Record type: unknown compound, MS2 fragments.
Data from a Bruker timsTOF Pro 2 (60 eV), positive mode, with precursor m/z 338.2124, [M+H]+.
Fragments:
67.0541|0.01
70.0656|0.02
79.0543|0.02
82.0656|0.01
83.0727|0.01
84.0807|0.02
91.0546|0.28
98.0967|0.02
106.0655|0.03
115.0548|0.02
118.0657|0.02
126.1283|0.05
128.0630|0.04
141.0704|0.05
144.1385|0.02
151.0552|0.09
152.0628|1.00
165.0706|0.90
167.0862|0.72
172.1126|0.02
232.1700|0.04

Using [M+H]+, the arithmetic 338.2124 - 1.0073 gives 337.2051 Da for M.
Within 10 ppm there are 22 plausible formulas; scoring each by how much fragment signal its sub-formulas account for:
C22H27NO2 +2.8 ppm, 100%
C12H25F2N7O2 +4.0 ppm, 56%
C15H24FN7O +7.4 ppm, 49%
C17H25F2N5 -7.9 ppm, 49%
Highest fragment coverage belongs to C22H27NO2, which deviates by +2.8 ppm and has RDBE 10.
What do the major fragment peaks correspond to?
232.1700 C15H22NO+, loss of C7H6O
167.0862 C13H11+, loss of C9H17NO2
165.0706 C13H9+, loss of C9H19NO2
126.1283 C8H16N+, loss of C14H12O2
91.0546 C7H7+, loss of C15H21NO2; benzyl/tropylium
Substructure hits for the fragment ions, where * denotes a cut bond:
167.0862 *C(c1ccccc1)c1ccccc1
165.0706 *C(c1ccccc1)c1ccccc1
126.1283 *CC1(CCC)CCN(*)C1
Hit: 1-[3-(hydroxymethyl)-3-propylpyrrolidin-1-yl]-2,2-diphenylethan-1-one, C22H27NO2, CCCC1(CO)CCN(C(=O)C(c2ccccc2)c2ccccc2)C1
